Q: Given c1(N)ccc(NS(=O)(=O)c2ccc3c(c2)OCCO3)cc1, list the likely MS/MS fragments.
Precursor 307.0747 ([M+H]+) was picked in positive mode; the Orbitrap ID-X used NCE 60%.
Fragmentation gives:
# high [>30%]
107.060 [C6H7N2+] 108.068 [C6H8N2+]
# mid [5-30%]
80.049 91.054 [C7H7+]
# low [<5%]
81.057
